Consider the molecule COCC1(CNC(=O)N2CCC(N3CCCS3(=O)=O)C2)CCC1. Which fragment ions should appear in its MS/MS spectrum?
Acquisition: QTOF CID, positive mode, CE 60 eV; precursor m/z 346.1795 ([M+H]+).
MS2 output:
strong (above 30% of base peak): 70.0652 [C4H8N+] 82.0650 [C5H8N+] 97.0400 [C4H5N2O+] | medium (5-30%): 68.0498 [C4H6N+] 69.0448 [C3H5N2+] 79.0542 [C6H7+] 80.0494 [C5H6N+] 81.0698 [C6H9+] 110.0972 [C7H12N+] 125.0711 [C6H9N2O+] 174.0583 [C7H12NO2S+] 191.0854
